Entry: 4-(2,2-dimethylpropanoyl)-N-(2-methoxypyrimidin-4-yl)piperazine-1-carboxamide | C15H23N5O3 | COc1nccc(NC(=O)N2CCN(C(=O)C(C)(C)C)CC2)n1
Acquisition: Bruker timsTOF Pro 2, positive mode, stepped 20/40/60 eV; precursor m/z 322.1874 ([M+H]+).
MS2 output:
strong (>30%): 152.0459 [C6H6N3O2+] 171.1495 [C9H19N2O+]
medium (5-30%): 108.0560 [C5H6N3+] 109.0400 [C5H5N2O+] 322.1875 [C15H24N5O3+]
weak (<5%): 81.0454 [C4H5N2+] 127.0506
CCS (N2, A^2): 178.9
